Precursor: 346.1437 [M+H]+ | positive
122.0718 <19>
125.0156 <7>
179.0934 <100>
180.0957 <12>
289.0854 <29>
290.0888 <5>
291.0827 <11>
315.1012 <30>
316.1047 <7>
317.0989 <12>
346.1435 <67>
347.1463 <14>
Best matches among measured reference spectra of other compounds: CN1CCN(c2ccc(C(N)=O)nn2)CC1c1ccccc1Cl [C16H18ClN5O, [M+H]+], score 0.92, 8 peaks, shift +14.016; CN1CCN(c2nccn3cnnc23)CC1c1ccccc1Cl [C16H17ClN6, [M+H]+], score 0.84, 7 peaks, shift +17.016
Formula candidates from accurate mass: C17H20ClN5O (+2.3 ppm), C16H21F2NO5 (-6.8 ppm), C12H17F6N5 (-6.9 ppm); 63 CHNOPSFCl formulas within 10 ppm
Which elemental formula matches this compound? C17H20ClN5O
Key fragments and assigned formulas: 315.1012 C16H16ClN4O+; 289.0854 C14H14ClN4O+; 179.0934 C8H11N4O+; 125.0156 C7H6Cl+; 122.0718 C6H8N3+
Class-specific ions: 125.0156 = chlorobenzyl
Title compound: 6-[3-(2-chlorophenyl)-4-methylpiperazin-1-yl]-N-methylpyridazine-3-carboxamide
Structure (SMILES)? CNC(=O)c1ccc(N2CCN(C)C(c3ccccc3Cl)C2)nn1
Instrument: Bruker timsTOF Pro 2
Energy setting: 20/40/60 eV combined
CCS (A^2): 183.2
